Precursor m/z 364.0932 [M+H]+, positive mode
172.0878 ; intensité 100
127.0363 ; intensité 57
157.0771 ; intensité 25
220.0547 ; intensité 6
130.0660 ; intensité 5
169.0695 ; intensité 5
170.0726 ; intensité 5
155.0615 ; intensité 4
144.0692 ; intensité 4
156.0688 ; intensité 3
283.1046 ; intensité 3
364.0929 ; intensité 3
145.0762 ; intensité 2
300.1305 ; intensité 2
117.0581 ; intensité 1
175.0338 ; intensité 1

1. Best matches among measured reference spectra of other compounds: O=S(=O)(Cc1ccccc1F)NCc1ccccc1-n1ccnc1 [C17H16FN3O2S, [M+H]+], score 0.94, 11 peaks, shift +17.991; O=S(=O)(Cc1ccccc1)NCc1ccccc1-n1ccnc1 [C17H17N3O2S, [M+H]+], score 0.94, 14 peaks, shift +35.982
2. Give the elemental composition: C17H15F2N3O2S
3. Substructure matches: sulfonamide; benzene ring; imidazole; aryl fluoride
4. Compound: 1-(2,4-difluorophenyl)-N-{[2-(1H-imidazol-1-yl)phenyl]methyl}methanesulfonamide
5. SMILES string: O=S(=O)(Cc1ccc(F)cc1F)NCc1ccccc1-n1ccnc1
6. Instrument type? Bruker timsTOF Pro 2
7. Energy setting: 40 eV
8. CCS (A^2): 176.9
